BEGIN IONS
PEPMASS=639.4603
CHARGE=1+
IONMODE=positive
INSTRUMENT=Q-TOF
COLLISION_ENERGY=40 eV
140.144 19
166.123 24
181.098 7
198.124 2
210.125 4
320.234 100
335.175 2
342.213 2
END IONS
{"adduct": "[2M+H]+", "formula": "C18H29N3O2", "smiles": "Cc1noc(C)c1CCCNC(=O)N1CC(C)C2CCCCC21"}
